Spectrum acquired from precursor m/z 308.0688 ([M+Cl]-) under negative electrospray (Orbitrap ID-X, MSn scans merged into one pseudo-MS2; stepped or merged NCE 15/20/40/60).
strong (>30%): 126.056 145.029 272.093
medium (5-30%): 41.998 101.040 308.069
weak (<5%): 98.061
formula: C15H15NO4
groups: amide, alcohol, benzene ring
name: N-[(1-hydroxycyclobutyl)methyl]-4-oxo-4H-chromene-2-carboxamide
smiles: C1CCC1(O)CNC(=O)c1cc(=O)c2ccccc2o1
